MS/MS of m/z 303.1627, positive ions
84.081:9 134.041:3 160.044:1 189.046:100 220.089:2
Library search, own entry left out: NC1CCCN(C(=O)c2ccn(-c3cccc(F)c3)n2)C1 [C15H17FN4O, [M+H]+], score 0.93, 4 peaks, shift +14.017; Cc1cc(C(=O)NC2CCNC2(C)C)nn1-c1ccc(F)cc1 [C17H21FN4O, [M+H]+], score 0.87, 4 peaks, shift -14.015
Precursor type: [M+H]+
Formula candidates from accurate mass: C15H26O4S (+0.8 ppm), C14H24FN2O2P (-1.7 ppm), C16H19FN4O (+3.8 ppm), C11H19F5N4 (+8.1 ppm); 23 CHNOPSFCl formulas within 10 ppm
Which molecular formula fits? C16H19FN4O
Molecular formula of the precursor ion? C16H20FN4O+
What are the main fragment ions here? 189.046 C10H6FN2O+, 84.081 C5H10N+
Marker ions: 84.081 = tetrahydropyridinium (piperidine type)
What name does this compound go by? 1-(2-fluorophenyl)-N-methyl-N-(piperidin-4-yl)-1H-pyrazole-3-carboxamide
Structure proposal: CN(C(=O)c1ccn(-c2ccccc2F)n1)C1CCNCC1
MS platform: Bruker timsTOF Pro 2
Which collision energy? 40 eV
